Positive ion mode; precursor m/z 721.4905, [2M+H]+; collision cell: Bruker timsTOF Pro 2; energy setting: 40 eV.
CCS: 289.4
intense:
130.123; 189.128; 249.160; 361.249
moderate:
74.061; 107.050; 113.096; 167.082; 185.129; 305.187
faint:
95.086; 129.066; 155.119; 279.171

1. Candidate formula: C21H32N2O3
2. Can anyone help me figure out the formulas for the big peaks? 361.249 C21H33N2O3+, 249.160 C14H21N2O2+, 189.128 C13H17O+, 130.123 C7H16NO+, 107.050 C7H7O+
3. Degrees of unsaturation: 7
4. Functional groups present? urea; benzene ring
5. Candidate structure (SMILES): CC1(C)CC(NC(=O)NCc2ccc(OC3CCCCC3)cc2)CCO1
